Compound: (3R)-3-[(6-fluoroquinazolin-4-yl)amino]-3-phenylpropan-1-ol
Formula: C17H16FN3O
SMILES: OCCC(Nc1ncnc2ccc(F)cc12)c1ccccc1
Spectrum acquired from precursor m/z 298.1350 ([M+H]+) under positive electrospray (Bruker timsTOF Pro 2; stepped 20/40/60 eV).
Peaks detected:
**> 30 %** 164.0626
**5–30 %** 298.1356	147.0359	105.0704	91.0547
**≤ 5 %** 120.0249	117.0703	103.0548	79.0546	77.0391
Collision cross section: 169.5
